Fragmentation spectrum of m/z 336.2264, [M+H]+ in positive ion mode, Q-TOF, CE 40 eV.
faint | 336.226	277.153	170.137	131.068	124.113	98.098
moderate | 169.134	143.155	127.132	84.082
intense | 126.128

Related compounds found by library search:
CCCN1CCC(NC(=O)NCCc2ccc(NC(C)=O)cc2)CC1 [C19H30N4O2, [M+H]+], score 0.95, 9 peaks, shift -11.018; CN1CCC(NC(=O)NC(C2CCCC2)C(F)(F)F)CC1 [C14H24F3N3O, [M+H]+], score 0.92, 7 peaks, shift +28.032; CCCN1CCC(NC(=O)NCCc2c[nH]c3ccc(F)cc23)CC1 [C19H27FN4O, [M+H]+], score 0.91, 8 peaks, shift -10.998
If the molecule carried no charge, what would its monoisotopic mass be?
335.2184
Possible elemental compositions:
C16H28F3N3O (+2.0 ppm), C13H29N5O5 (+6.7 ppm), C11H29N9OS (-7.3 ppm); 15 CHNOPSFCl formulas within 10 ppm
Assigned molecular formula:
C16H28F3N3O
Fragment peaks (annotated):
169.134 C9H17N2O+; 143.155 C8H19N2+; 126.128 C8H16N+; 98.098 C6H12N+; 84.082 C5H10N+
Candidate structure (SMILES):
CCCN1CCC(NC(=O)NC2CCCC(C(F)(F)F)C2)CC1
